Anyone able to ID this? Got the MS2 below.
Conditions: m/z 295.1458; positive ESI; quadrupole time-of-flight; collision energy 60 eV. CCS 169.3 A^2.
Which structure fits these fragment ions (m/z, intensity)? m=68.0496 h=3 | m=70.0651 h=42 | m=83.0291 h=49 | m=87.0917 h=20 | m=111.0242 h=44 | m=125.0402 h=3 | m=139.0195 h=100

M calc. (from [M+H]+): 295.1458 - 1.0073 = 294.1385 Da
Filtering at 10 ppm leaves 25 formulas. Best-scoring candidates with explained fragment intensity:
C8H19FN8OS -0.5 ppm, 100%
C15H19FN2O3 +1.9 ppm, 100%
C10H20ClFN6O +4.8 ppm, 82%
Coverage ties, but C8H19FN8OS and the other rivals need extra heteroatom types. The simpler C15H19FN2O3 is right (+1.9 ppm; RDBE 7).
Reading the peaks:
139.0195 C7H4FO2+, loss of C8H16N2O
125.0402 C7H6FO+, loss of C8H14N2O2
111.0242 C6H4FO+, loss of C9H16N2O2
87.0917 C4H11N2+, loss of C11H9FO3
83.0291 C5H4F+, loss of C10H16N2O3
70.0651 C4H8N+, loss of C11H12FNO3; pyrrolinium (proline/pyrrolidine immonium)
68.0496 C4H6N+, loss of C11H14FNO3
Fragment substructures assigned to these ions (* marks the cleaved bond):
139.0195 *C(=O)c1cc(F)ccc1O
125.0402 *C(=O)c1cc(F)ccc1*
111.0242 *c1cc(F)ccc1O
87.0917 *NC1CCN(*)C1
Structure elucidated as CC(C)C(=O)N1CCC(NC(=O)c2cc(F)ccc2O)C1; its formula is C15H19FN2O3.
